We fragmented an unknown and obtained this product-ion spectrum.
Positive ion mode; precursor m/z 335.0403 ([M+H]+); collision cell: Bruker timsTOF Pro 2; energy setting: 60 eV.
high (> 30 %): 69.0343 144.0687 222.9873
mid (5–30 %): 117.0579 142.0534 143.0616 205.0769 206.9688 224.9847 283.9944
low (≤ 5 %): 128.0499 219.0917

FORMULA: C15H15BrN2O2
SMILES: O=C(CC1CCOC1)Nc1ccc(Br)c2cccnc12
NAME: N-(5-bromoquinolin-8-yl)-2-(oxolan-3-yl)acetamide
